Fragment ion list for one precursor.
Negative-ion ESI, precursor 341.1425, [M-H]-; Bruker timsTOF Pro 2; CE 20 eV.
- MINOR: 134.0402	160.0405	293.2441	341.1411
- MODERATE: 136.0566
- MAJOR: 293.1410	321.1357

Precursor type [M-H]-; M(neutral) = 341.1425 + 1.0073 = 342.1498 Da.
Elemental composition C18H19FN4O2 (+1.7 ppm, RDBE 11), picked from 55 formulas within 10 ppm.
Main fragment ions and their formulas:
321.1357 C18H17N4O2-, loss of hydrogen fluoride (FH)
293.1410 C17H17N4O-, loss of CHFO
160.0405 C9H6NO2-, loss of C9H12FN3
136.0566 C8H7FN-, loss of C10H11N3O2
Assign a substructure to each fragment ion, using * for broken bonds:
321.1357 *c1cccc2c1N(C(=O)C(=O)Nc1cnc(C(C)(C)C)nc1)CC2
136.0566 *N1CCc2cccc(F)c21
The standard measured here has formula C18H19FN4O2 and structure CC(C)(C)c1ncc(NC(=O)C(=O)N2CCc3cccc(F)c32)cn1.
